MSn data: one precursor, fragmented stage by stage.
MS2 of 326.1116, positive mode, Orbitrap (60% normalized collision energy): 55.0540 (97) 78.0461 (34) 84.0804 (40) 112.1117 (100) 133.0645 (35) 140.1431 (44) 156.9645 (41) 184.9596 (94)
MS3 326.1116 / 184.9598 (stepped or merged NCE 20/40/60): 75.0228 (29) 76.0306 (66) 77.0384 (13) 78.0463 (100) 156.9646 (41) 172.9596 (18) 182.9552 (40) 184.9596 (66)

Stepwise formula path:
C16H25BrNO+, minus C9H19N gives C7H6BrO+
- Ionization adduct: [M+H]+
- What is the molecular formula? C16H24BrNO
- What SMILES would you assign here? c1cccc(OCCCCN2CCCCC2C)c1Br
- Which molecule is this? 2-bromophenyl 4-(2-methyl-1-piperidinyl)butyl ether
